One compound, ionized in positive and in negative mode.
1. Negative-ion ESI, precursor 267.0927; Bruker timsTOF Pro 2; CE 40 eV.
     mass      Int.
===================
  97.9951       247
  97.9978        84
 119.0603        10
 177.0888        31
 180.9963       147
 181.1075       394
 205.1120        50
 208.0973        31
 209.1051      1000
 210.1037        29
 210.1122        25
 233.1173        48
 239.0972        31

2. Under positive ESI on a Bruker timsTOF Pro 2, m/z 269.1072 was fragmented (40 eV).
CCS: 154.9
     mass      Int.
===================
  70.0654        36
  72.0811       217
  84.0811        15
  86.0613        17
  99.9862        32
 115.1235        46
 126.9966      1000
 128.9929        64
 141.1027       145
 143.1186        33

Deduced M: 268.1000 from 267.0927 as [M-H]-, 268.0999 from 269.1072 as [M+H]+.
Best-fit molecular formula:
C11H16N4O2S
Peak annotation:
from the [M-H]- precursor, 239.0972 C10H15N4OS-, 180.9963 C6H3N3O2S-, 97.9951 C3H2N2S-
SMILES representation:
CCN1CCCN(C(=O)Nc2nccs2)CC1=O
